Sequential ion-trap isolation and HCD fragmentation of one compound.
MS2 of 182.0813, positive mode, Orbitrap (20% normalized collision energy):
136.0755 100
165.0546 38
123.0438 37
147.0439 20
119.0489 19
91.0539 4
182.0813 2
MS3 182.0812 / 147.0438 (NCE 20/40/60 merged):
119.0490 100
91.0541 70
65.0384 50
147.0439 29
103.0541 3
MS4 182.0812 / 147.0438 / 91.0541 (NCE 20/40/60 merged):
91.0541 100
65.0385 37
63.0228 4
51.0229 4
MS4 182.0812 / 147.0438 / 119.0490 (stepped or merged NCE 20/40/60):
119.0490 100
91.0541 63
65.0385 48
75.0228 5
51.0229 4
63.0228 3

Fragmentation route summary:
C9H12NO3+, minus H5NO gives C9H7O2+, minus C2O2 gives C7H7+
C9H12NO3+, minus H5NO gives C9H7O2+, minus CO gives C8H7O+
Adduct: [M+H]+
Formula: C9H11NO3
Smiles: NC(Cc1ccc(O)cc1)C(=O)O
Name: L-tyrosine
